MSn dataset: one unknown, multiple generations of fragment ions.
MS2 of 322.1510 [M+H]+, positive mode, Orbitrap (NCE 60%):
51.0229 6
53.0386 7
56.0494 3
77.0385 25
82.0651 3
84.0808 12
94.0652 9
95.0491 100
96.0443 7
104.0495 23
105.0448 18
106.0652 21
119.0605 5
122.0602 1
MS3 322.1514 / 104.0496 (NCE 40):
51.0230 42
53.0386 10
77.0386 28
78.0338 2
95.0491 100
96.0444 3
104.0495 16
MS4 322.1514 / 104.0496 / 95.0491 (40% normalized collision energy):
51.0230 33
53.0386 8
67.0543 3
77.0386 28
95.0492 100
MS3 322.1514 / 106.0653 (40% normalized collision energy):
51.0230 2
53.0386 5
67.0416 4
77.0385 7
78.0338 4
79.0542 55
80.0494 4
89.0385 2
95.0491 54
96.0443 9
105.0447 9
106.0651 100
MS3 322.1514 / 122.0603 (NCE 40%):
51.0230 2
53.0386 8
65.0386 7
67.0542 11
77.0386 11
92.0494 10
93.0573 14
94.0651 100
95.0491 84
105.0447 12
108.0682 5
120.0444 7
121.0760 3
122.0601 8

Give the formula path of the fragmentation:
C14H20N5O4+, minus C7H14N4O4 gives C7H6N+
C14H20N5O4+, minus C7H12N4O4 gives C7H8N+
C14H20N5O4+, minus C7H12N4O3 gives C7H8NO+
Formula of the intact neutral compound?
C14H19N5O4
What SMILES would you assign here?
[N-]=[N+]=Nc1ccccc1COC(=O)NCCCCC(N)C(=O)O
